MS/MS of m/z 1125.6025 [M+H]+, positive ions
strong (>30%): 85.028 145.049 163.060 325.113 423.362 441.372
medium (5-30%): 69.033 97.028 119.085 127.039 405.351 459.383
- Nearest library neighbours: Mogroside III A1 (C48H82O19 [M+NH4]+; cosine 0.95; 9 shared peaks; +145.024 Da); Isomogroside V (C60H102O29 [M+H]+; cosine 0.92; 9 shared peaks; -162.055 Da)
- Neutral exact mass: 1124.5979
- From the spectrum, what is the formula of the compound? C54H92O24
- double_bond_equivalents: 9
- To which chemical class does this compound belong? Lipids and lipid-like molecules / Steroids and steroid derivatives
- Biosynthetic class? Terpenoids; Triterpenoids
- Can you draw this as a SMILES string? CC(CCC(OC1OC(COC2OC(CO)C(O)C(O)C2O)C(O)C(O)C1OC1OC(CO)C(O)C(O)C1O)C(C)(C)O)C1CCC2(C)C3CC=C4C(CCC(OC5OC(CO)C(O)C(O)C5O)C4(C)C)C3(C)C(O)CC12C
- Substance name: Siamenoside I
- Most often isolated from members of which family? Cucurbitaceae
- Which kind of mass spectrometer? Orbitrap ID-X
- CE: NCE 15/20/60 merged
